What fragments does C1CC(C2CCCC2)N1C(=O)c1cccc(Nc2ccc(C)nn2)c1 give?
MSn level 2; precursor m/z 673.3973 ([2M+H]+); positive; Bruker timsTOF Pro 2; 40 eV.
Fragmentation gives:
212.0826/0.23 229.1094/0.05 241.1087/0.05 337.2034/1.00
